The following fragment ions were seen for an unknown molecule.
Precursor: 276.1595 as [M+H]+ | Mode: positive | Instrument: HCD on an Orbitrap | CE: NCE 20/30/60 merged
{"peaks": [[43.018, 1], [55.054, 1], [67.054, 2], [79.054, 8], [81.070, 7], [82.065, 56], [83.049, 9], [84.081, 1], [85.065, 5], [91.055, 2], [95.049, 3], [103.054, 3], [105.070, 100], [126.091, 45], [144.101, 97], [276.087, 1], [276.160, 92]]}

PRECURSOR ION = C16H22NO3+
FRAGMENTS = 144.101 C7H14NO2+, 126.091 C7H12NO+, 105.070 C8H9+, 85.065 C5H9O+, 83.049 C5H7O+, 82.065 C5H8N+, 81.070 C6H9+, 79.054 C6H7+
FORMULA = C16H21NO3
SMILES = Cc1ccccc1CC(=O)N1CCC(CC(=O)O)CC1
